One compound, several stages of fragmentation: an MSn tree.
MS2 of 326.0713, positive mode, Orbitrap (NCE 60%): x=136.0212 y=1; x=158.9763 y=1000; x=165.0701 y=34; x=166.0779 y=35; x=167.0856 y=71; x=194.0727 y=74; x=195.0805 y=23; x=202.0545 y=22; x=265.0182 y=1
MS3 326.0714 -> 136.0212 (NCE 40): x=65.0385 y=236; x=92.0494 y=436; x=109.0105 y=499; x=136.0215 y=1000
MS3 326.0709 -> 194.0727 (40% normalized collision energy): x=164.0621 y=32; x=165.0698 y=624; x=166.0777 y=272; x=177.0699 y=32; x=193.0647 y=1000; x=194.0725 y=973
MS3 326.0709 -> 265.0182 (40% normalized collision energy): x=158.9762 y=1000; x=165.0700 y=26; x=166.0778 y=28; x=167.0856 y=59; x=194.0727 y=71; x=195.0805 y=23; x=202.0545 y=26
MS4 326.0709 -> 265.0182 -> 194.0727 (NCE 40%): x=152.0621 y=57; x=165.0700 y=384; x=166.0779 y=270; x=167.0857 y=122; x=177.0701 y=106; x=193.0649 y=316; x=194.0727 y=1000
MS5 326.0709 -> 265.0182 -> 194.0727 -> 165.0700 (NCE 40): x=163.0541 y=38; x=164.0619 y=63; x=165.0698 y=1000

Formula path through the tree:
C16H18Cl2NO2+ -(C2H7NO)-> C14H11Cl2O+ -(Cl2H)-> C14H10O+ -(CHO)-> C13H9+
Which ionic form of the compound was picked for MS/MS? [M+H]+
Anyone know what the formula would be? C16H17Cl2NO2
2D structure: OCCNCc1cccc(OCc2ccc(Cl)cc2Cl)c1
